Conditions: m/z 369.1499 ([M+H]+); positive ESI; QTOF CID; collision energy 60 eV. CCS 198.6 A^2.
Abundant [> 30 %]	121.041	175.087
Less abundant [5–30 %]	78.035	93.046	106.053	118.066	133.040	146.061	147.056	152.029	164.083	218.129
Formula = C18H20N6OS
Smiles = c1nc(NCCNC(=O)c2ccc(NCC3CC3)nc2)c2ccsc2n1
